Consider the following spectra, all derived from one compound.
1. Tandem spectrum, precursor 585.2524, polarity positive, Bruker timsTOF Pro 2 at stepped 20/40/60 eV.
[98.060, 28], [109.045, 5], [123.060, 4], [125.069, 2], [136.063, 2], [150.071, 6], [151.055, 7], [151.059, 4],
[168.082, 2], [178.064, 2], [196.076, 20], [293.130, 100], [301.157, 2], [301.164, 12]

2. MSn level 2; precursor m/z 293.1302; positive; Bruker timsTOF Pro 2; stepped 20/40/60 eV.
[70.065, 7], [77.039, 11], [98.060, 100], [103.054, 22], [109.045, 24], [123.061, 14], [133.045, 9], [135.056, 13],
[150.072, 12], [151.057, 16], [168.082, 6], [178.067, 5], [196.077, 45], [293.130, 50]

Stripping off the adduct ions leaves 292.1226 from 585.2524 as [2M+H]+, 292.1229 from 293.1302 as [M+H]+.
Question: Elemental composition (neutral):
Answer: C15H17FN2O3
Question: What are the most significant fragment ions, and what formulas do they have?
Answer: from the [2M+H]+ precursor, 293.130 C15H18FN2O3+; 196.076 C10H11FNO2+; 151.055 C9H8FO+; 150.071 C9H9FN+; 98.060 C5H8NO+
Question: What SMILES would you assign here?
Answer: CN1C(=O)CCC1C(=O)NC1(c2ccccc2F)COC1
